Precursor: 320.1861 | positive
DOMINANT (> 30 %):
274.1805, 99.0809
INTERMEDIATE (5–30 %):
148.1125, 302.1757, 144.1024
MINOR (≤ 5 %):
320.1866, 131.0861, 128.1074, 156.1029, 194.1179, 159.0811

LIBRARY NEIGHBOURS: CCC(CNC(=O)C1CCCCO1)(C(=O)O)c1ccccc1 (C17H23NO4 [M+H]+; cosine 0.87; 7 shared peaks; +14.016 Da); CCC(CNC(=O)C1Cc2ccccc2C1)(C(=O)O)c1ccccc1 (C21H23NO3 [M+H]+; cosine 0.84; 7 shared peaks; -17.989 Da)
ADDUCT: [M+H]+
FORMULA: C18H25NO4
NEUTRAL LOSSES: H2O (water) to 302.1757, CH2O2 (formic acid (or H2O + CO)) to 274.1805
GROUPS: carboxylic acid; amide; benzene ring
SMILES: CCC(CNC(=O)C1OC(C)CC1C)(C(=O)O)c1ccccc1
INSTRUMENT: Bruker timsTOF Pro 2
COLLISION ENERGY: 20 eV
CCS: 257.1
